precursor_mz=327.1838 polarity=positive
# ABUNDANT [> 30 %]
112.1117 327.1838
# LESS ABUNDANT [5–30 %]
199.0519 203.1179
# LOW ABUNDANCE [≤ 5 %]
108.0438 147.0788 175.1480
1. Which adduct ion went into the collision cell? [M+H]+
2. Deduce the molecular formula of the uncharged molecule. C17H27ClN2O2
3. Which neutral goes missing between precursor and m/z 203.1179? C5H13ClO
4. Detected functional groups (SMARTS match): methoxy; secondary amine; tertiary amine; benzene ring; pyrrolidine; aryl chloride
5. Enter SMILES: CCOc1cc(CNCC2CCCN2CC)cc(Cl)c1OC
6. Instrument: Orbitrap ID-X
7. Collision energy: NCE 20
